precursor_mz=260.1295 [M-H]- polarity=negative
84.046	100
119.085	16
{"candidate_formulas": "C15H19NO3 (+1.1 ppm), C8H19N7OS (-1.5 ppm), C13H21F2NS (+1.9 ppm), C13H16FN5 (-8.4 ppm); 9 CHNOPSFCl formulas within 10 ppm", "formula": "C15H19NO3", "fragments": "119.085 C9H11-; 84.046 C4H6NO-", "smiles": "Cc1ccc(CCNC(=O)C2(C(=O)O)CC2)c(C)c1", "instrument": "Bruker timsTOF Pro 2", "collision_energy": "40 eV", "ccs": "171.6"}
